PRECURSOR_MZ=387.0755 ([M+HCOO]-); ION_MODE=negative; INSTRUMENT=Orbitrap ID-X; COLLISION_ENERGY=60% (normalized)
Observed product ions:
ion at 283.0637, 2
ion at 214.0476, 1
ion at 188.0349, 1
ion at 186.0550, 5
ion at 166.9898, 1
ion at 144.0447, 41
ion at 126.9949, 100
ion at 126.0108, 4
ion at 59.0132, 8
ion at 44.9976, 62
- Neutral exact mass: 342.0771
- Best-matching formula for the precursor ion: C19H16ClN2O5-
- Assign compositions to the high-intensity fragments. 59.0132 C2H3O2-
- Label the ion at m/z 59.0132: C2H3O2-
- Loss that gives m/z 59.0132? C17H13ClN2O3
- Which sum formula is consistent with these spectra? C18H15ClN2O3
- Sum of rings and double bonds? 12
- Predicted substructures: amide; benzene ring; pyridine; furan; aryl chloride
- Which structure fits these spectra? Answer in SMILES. O=C(COc1ccc(Cl)cc1)NCc1cncc(-c2ccco2)c1
